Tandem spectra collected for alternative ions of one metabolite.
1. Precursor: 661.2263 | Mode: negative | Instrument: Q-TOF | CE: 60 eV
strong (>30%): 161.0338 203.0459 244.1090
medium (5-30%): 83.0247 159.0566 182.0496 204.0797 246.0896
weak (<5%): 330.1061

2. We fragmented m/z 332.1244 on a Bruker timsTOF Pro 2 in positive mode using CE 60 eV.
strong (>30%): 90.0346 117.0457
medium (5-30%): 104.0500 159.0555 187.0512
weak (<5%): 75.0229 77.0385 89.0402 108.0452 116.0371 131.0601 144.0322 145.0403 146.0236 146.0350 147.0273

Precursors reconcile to 331.1168 from 661.2263 as [2M-H]-; 331.1171 from 332.1244 as [M+H]+.
- Best-fit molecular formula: C16H17N3O5
- Annotate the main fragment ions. from the [M+H]+ precursor, 187.0512 C10H7N2O2+, 159.0555 C9H7N2O+, 117.0457 C7H5N2+, 104.0500 C7H6N+, 90.0346 C6H4N+
- What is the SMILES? c1c(C(=O)N2CCOC(CC(=O)O)C2)cccc1-c1noc(C)n1
